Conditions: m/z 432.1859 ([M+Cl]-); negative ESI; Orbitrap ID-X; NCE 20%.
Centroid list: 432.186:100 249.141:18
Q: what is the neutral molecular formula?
C23H28FN3O2
Which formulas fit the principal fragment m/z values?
249.141 C14H18FN2O-
Translate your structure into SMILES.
C(NC(=O)C1(C)CCCN(C(=O)NCCc2ccccc2)C1)c1ccc(F)cc1
Which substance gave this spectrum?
N3-[(4-FLUOROPHENYL)METHYL]-3-METHYL-N1-(2-PHENYLETHYL)PIPERIDINE-1,3-DICARBOXAMIDE
